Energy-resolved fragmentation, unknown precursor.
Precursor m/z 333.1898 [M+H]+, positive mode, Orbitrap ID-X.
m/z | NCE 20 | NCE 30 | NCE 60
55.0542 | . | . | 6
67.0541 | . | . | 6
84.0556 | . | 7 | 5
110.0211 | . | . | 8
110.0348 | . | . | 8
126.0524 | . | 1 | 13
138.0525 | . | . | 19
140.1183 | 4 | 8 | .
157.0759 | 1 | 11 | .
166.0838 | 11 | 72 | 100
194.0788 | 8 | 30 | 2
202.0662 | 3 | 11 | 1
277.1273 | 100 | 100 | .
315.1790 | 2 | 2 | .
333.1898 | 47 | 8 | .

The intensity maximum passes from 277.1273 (C11H16F3N4O+) at low energy to 166.0838 (C7H11F3N+) at high energy.
{"fragments": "277.1273 C11H16F3N4O+; 194.0788 C8H11F3NO+; 166.0838 C7H11F3N+; 138.0525 C5H7F3N+; 126.0524 C4H7F3N+", "formula": "C15H23F3N4O", "smiles": "CC(C)(C)n1cc(NC(=O)C2CCCN(CC(F)(F)F)C2)cn1"}
